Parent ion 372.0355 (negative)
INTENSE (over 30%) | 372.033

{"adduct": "[M-H]-", "formula": "C17H16BrN3O2", "instrument": "Orbitrap ID-X", "collision_energy": "NCE 20"}
